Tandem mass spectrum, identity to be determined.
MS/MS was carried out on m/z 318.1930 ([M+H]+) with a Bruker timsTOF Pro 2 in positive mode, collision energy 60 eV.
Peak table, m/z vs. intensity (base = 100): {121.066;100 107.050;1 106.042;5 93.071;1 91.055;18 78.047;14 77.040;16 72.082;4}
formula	C16H23N5O2
smiles	COc1ccc(CNC(=O)Nc2ccn(CCN(C)C)n2)cc1
